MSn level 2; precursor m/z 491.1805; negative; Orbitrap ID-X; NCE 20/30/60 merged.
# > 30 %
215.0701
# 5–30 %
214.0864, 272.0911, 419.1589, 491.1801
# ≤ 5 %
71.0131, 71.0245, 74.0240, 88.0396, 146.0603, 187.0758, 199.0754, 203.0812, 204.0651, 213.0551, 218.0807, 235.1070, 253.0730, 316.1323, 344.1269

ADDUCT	[M-H]-
FORMULA	C27H28N2O7
NAME	EiM07-17368
SMILES	Cc1cc(OCC(=O)NC(Cc2ccccc2)C(=O)NCCC(=O)O)c2c3c(c(=O)oc2c1)CCC3
